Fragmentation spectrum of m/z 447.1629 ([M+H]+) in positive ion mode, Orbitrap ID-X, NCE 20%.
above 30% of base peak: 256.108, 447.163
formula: C22H21F3N4O3
precursor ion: C22H22F3N4O3+
rdbe: 13
smiles: COc1ccc(C(F)(F)F)cc1NC(=O)C1CCCN(c2ccc(-c3ccco3)nn2)C1
